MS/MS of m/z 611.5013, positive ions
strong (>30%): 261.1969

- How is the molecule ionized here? [2M+H]+
- Write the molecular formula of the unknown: C18H31N3O
- Can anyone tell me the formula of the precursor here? C36H63N6O2+
- Tentative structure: CCCN(CC1CCCCC1)C(=O)c1ccc(CN(C)C)[nH]1
- MS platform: Bruker timsTOF Pro 2
- Collision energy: 40 eV
- Collision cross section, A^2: 250.6
